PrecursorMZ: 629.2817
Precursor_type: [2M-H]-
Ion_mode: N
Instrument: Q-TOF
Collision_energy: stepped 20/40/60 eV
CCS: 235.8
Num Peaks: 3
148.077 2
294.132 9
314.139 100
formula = C16H20F3NO2
groups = amide, phenol, benzene ring, trifluoromethyl
smiles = CN(Cc1cccc(O)c1)C(=O)C1CCCCC1C(F)(F)F
